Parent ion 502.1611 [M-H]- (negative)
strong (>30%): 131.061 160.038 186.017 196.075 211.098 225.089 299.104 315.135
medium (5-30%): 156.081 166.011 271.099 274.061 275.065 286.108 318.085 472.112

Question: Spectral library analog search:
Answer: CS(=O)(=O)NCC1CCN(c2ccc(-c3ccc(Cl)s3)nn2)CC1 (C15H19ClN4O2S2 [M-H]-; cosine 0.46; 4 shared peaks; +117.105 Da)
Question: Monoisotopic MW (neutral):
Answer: 503.1681
Question: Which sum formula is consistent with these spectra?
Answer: C26H20F3N7O
Question: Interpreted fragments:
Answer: 315.135 C18H15N6-, 299.104 C17H11N6-, 225.089 C11H9N6-, 166.011 C8H2F2NO-, 131.061 C8H7N2-
Question: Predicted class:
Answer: Benzenoids > Benzene and substituted derivatives > Anilides
Question: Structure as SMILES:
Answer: c1(Nc2nc(-c3cccnc3)nc3nn(C)cc23)cc(C(=O)Nc2cccc(C(F)(F)F)c2)ccc1C
Question: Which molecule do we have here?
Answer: NVP-BHG712 isomer
Question: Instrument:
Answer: Orbitrap ID-X
Question: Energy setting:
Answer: NCE 60
